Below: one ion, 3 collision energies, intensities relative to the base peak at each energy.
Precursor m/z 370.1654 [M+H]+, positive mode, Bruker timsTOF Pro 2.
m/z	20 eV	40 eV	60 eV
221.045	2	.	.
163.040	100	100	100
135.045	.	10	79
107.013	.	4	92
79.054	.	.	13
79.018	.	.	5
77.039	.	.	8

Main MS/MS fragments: 163.040 C9H7O3+, 135.045 C8H7O2+, 107.013 C6H3O2+, 79.054 C6H7+. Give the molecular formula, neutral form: C21H23NO5. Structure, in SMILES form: CC(CCc1ccccc1)NC(=O)COC(=O)c1ccc2c(c1)OCCO2. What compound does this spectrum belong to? [(4-phenylbutan-2-yl)carbamoyl]methyl 2,3-dihydro-1,4-benzodioxine-6-carboxylate.
